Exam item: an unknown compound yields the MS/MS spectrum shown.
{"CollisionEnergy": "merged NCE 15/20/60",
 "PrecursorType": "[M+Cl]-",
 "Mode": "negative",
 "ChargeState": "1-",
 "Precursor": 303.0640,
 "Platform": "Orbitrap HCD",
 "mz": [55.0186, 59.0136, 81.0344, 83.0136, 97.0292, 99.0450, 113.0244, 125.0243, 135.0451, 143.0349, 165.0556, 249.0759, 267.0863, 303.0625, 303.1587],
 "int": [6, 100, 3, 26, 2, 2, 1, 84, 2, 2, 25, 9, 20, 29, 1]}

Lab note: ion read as [M+Cl]-, so M = 303.0640 - 34.9694 = 268.0946 Da.
Note: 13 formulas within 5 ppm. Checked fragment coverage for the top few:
C13H16O6 -0.3 ppm, 97%
C11H18F2O3S +0.5 ppm, 61%
C7H17N4O5P +3.5 ppm, 70%
C14H17FO2S +4.7 ppm, 60%
The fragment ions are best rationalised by C13H16O6 (delta -0.3 ppm, RDBE 6).
Fragment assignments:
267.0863 C13H15O6-, loss of hydrogen chloride (ClH)
165.0556 C9H9O3-, loss of C4H7ClO3
125.0243 C6H5O3-, loss of C7H11ClO3
83.0136 C4H3O2-, loss of C9H13ClO4
59.0136 C2H3O2-, loss of C11H13ClO4; acetate or sugar cross-ring ion
Superclass/class: Gamma butyrolactones
Producer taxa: Goniothalamus cardiopetalus
We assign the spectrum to (4R,5S)-4-hydroxy-5-[(1S,2R,3R)-1,2,3-trihydroxy-3-phenylpropyl]oxolan-2-one, formula C13H16O6, SMILES O=C1CC(O)C(C(O)C(O)C(O)c2ccccc2)O1.
